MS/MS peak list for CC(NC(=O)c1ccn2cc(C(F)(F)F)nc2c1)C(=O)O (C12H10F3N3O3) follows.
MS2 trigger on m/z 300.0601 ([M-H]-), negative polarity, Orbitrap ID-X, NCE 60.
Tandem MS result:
| mz | Abundance | assignment |
| ----- | ----- | ----- |
| 41.9981 | 32 | CNO- |
| 87.9999 | 277 |  |
| 91.0297 | 23 |  |
| 98.0031 | 97 | C7N- |
| 115.0297 | 25 | C7H3N2- |
| 125.0139 | 62 | C8HN2- |
| 135.0170 | 29 |  |
| 145.0201 | 57 | C8H2FN2- |
| 159.0169 | 159 |  |
| 165.0263 | 34 | C8H3F2N2- |
| 185.0325 | 999 | C8H4F3N2- |
| 187.0482 | 25 | C8H6F3N2- |
